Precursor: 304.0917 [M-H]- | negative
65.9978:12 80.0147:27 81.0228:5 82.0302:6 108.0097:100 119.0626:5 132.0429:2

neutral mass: 305.0987
formula: C12H14F3N3O3
smiles: O=C(Cn1ccc(=O)[nH]c1=O)N1CCCC(C(F)(F)F)C1
name: 1-{2-oxo-2-[3-(trifluoromethyl)piperidin-1-yl]ethyl}-1,2,3,4-tetrahydropyrimidine-2,4-dione
instrument: Bruker timsTOF Pro 2
collision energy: 60 eV
ccs: 164.8
